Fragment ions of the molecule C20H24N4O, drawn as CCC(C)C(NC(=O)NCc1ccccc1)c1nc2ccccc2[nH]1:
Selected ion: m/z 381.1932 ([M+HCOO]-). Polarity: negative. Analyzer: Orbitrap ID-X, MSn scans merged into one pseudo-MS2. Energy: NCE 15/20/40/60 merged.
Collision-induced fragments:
≤ 5 %:
157.0771
5–30 %:
117.0458
> 30 %:
202.1346 335.1867
